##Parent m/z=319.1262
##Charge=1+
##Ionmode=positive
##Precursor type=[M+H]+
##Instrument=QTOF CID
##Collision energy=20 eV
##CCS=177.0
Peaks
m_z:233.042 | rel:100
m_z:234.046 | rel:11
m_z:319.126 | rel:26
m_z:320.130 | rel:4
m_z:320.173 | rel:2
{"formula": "C17H16F2N2O2", "fragments": "233.042 C13H7F2O2+", "smiles": "NC1CCN(C(=O)c2ccc(Oc3ccc(F)cc3F)cc2)C1"}
